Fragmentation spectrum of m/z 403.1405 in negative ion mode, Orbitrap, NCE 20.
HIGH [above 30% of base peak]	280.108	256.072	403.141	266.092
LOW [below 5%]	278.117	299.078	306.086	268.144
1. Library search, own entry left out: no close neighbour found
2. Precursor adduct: [M-H]-
3. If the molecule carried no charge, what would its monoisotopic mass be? 404.1485
4. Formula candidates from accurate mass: C14H30ClN2O7P (-0.3 ppm), C12H26F2N6O3S2 (+0.5 ppm), C12H18F2N10O4 (-0.7 ppm), C22H20N4O4 (-1.7 ppm), C16H24F4O7 (+4.9 ppm); 78 CHNOPSFCl formulas within 5 ppm
5. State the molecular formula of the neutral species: C22H20N4O4
6. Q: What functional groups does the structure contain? amide; benzene ring; pyridine; furan; pyrimidine
7. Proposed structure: O=C(Cn1c(=O)n(CCc2ccccc2)c(=O)c2ncccc21)NCc1ccco1
